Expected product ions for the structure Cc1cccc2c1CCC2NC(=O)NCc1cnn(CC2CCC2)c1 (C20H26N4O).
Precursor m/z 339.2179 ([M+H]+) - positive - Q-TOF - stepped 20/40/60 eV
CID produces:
339.2191 (98, C20H27N4O+), 137.1081 (22, C8H13N2+), 131.0863 (100, C10H11+), 116.0627 (11, C9H8+), 91.0548 (20, C7H7+), 81.0457 (15, C4H5N2+), 69.0458 (13, C3H5N2+)
